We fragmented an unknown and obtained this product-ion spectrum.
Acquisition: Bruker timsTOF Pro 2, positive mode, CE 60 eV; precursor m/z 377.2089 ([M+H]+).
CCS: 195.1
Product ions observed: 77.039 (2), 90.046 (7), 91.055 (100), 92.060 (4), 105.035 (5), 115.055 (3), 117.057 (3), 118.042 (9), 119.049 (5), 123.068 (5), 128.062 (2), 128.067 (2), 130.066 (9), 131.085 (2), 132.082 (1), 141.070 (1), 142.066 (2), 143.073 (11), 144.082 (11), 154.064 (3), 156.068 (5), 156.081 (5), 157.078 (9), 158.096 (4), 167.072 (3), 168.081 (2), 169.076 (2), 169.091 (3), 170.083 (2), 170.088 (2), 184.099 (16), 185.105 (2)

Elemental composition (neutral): C21H24N6O
Q: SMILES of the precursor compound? CC1CC(n2nnc3c2CN(C(=O)c2ccc(Cn4cccn4)cc2)CC3)C1
